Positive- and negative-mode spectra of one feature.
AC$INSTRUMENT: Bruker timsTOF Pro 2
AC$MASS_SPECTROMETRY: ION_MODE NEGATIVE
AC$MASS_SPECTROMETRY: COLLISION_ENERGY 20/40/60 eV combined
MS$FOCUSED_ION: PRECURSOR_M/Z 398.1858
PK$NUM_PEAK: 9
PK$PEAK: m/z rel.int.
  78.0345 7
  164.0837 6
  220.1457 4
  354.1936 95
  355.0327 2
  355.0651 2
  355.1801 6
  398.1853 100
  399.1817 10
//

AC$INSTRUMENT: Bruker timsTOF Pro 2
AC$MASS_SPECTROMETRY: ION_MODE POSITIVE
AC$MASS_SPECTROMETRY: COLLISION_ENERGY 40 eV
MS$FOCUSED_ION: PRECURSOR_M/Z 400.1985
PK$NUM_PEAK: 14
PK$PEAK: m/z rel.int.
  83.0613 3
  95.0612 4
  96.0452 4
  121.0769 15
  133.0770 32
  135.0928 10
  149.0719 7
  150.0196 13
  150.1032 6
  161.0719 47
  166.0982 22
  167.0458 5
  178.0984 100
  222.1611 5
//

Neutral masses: 399.1931 from 398.1858 as [M-H]-, 399.1912 from 400.1985 as [M+H]+.
1. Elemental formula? C20H25N5O4
2. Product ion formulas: from the [M+H]+ precursor, 178.0984 C9H12N3O+; 166.0982 C8H12N3O+; 161.0719 C9H9N2O+; 133.0770 C8H9N2+; 121.0769 C7H9N2+
3. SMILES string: c1(C(=O)NCC2CC(=O)N(C(C)(C)C)C2c2cnn(C)c2)cncc(C(=O)O)c1
